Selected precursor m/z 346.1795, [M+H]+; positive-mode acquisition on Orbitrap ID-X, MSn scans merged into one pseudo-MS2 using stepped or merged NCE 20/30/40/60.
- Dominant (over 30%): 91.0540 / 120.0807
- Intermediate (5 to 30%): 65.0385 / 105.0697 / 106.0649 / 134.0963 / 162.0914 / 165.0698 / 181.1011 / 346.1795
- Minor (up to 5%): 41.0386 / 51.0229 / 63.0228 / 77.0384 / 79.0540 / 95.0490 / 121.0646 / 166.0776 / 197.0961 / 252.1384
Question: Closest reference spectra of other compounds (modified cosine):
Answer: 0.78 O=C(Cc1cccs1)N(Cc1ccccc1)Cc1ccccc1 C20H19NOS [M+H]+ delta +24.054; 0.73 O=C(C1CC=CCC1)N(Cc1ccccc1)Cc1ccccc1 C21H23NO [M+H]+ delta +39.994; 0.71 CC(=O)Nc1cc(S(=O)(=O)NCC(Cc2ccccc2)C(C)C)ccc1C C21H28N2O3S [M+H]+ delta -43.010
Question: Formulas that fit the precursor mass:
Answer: C18H24ClN5 (+0.6 ppm), C13H29FNO6P (+1.7 ppm), C23H23NO2 (-1.9 ppm); 23 CHNOPSFCl formulas within 5 ppm
Question: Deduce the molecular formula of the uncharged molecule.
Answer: C23H23NO2
Question: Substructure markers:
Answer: 91.0540 = benzyl/tropylium; 77.0384 = phenyl
Question: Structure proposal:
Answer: CC(Oc1ccccc1)C(=O)N(Cc1ccccc1)Cc1ccccc1
